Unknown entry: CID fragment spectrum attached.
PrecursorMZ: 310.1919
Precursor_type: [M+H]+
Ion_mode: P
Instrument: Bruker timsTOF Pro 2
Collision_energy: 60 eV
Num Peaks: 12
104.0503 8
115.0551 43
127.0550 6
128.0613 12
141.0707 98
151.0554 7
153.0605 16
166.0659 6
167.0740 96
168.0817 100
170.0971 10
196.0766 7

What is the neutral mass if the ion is [M+H]+? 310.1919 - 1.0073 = 309.1846 Da.
16 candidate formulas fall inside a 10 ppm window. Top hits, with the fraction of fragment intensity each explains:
C19H23N3O +1.7 ppm, 93%
C9H21F2N9O +2.9 ppm, 60%
C11H27N5O3S +3.8 ppm, 58%
C9H24FN9S -4.3 ppm, 32%
C12H20FN9 +6.6 ppm, 65%
The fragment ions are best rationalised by C19H23N3O (delta +1.7 ppm, RDBE 10).
Explained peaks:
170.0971 C12H12N+, loss of C7H12N2O
168.0817 C12H10N+, loss of C7H14N2O
167.0740 C12H9N+, loss of C7H15N2O
151.0554 C12H7+, loss of C7H17N3O
104.0503 C7H6N+, loss of C12H18N2O
Observed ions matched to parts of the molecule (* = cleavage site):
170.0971 *c1ccc(-c2ccccc2)nc1C
168.0817 *c1ccc(-c2ccccc2)nc1C
167.0740 *c1ccc(-c2ccccc2)nc1C
Structure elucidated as Cc1nc(-c2ccccc2)ccc1C(=O)N1CCC(CN)CC1; its formula is C19H23N3O.
